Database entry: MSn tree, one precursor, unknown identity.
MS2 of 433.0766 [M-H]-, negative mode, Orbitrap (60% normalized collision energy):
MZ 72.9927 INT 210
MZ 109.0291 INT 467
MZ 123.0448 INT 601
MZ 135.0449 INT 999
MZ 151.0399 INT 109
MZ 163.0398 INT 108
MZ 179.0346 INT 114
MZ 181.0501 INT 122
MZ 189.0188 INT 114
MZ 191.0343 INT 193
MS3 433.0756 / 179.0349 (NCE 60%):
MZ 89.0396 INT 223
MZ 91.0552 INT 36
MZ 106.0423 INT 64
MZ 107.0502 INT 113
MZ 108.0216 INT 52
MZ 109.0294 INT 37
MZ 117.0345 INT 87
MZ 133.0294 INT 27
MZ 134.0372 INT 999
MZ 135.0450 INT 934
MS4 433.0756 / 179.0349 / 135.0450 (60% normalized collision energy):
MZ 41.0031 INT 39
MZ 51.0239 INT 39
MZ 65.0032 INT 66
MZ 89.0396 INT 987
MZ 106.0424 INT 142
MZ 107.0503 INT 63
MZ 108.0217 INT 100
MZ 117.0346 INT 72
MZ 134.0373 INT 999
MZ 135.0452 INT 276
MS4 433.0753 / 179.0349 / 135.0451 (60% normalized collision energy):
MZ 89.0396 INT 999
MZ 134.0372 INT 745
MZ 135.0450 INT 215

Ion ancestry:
C20H17O11-, minus C11H10O7 gives C9H7O4-, minus CO2 gives C8H7O2-
C20H17O11-, minus C11H10O7 gives C9H7O4-, minus CO2 gives C8H7O2-
Q: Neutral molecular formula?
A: C20H18O11
Q: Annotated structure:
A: O=C(C=Cc1ccc(O)c(O)c1)OC(C(=O)O)C(O)(Cc1ccc(O)c(O)c1)C(=O)O
Q: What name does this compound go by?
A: Fukinolic acid
Q: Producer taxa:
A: Actaea racemosa, Petasites japonicus and 5 more
